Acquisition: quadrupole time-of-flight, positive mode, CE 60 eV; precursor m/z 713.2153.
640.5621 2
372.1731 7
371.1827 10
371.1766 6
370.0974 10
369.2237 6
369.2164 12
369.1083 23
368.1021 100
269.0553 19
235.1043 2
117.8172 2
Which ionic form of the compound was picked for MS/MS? [2M+Na]+. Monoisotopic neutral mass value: 345.1132. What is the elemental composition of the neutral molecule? C19H20ClNO3. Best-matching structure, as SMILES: Cc1ccc(C(=O)N2CCOC(c3ccccc3Cl)C2)cc1CO.
